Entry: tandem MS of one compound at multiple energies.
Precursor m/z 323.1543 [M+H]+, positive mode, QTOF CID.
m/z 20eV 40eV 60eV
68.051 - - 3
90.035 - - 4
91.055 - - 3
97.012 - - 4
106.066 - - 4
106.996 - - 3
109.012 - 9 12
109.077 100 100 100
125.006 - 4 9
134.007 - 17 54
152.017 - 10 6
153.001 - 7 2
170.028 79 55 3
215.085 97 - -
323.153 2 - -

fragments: 215.085 C9H15N2O2S+, 170.028 C7H8NO2S+, 134.007 C7H4NS+, 109.077 C6H9N2+, 109.012 C6H5S+
formula: C15H22N4O2S
smiles: Cc1n[nH]c(C)c1CNCc1ccccc1S(=O)(=O)N(C)C
name: 2-({[(3,5-dimethyl-1H-pyrazol-4-yl)methyl]amino}methyl)-N,N-dimethylbenzene-1-sulfonamide
